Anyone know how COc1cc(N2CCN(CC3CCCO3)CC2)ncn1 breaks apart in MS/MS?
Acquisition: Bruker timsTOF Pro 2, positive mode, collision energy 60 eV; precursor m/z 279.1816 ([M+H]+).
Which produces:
- abundant (over 30%): 109.077	111.056
- less abundant (5 to 30%): 82.066	94.030	96.045	137.072	138.067	152.083
- low abundance (up to 5%): 68.051	70.030	80.051	92.051	108.069	109.040	136.051	150.066	164.082	178.098
Ion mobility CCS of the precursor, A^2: 169.4
